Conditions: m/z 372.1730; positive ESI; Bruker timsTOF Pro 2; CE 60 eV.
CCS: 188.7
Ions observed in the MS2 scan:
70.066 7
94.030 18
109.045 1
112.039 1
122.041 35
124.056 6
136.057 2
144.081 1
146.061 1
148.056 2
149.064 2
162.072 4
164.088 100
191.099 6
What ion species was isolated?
[M+H]+
Assign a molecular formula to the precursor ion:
C20H23FN3O3+
What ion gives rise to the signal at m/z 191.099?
C11H12FN2+
Neutral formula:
C20H22FN3O3
What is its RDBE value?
11
Candidate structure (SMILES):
CC(C)Oc1cccnc1C(=O)NC1CCCN(c2ccccc2F)C1=O
